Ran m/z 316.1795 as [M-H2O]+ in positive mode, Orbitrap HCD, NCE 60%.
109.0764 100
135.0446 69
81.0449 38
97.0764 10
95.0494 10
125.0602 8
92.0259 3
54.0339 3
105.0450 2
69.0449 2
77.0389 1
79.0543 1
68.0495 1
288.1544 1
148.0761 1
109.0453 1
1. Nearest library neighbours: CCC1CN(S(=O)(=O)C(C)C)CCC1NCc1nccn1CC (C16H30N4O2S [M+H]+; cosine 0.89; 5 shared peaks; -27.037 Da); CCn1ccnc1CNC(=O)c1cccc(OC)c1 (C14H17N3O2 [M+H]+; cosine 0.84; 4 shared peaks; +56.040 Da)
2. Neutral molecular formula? C18H26N2O4
3. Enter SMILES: COc1ccc(C)cc1NC(=O)C(=O)NCC(O)C1CCCCC1
